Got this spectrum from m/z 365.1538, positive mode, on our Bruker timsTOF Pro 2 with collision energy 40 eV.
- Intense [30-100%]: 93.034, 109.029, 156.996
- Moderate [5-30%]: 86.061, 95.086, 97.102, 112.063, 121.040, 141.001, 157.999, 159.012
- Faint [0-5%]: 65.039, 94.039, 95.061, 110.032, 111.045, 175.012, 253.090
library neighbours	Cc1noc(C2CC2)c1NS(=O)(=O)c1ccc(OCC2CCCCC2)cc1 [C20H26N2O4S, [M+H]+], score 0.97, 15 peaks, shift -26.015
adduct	[M+H]+
formula	C18H24N2O4S
smiles	O(CC1CCCCC1)c1ccc(S(=O)(=O)Nc2onc(C)c2C)cc1
